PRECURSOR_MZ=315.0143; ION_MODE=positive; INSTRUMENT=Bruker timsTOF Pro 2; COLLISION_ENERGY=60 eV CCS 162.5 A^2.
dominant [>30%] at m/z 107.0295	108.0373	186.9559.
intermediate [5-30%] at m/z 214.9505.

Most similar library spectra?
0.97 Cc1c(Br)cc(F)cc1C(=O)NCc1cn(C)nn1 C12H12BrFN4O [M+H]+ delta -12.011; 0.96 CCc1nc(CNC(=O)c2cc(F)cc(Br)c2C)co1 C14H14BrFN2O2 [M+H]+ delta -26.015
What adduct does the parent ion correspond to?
[M+H]+
Which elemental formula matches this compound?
C12H12BrFN2O2
Precursor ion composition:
C12H13BrFN2O2+
Assign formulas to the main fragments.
214.9505 C8H5BrFO+, 186.9559 C7H5BrF+, 108.0373 C7H5F+, 107.0295 C7H4F+
How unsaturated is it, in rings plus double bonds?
7
Proposed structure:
Cc1c(Br)cc(F)cc1C(=O)NC1CCNC1=O
Name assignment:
3-bromo-5-fluoro-2-methyl-N-[(3S)-2-oxopyrrolidin-3-yl]benzamide
